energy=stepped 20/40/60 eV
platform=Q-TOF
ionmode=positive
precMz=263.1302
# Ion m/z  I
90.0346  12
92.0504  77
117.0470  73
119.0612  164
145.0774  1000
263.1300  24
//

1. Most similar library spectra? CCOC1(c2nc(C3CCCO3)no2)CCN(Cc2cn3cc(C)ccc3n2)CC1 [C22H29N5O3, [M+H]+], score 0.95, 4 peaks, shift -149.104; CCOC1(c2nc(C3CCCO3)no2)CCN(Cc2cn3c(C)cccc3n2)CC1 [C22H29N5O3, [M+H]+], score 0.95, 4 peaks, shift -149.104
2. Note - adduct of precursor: [M+H]+
3. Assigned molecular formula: C16H14N4
4. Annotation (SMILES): Cc1cccc2nc(CNc3cccc(C#N)c3)cn12
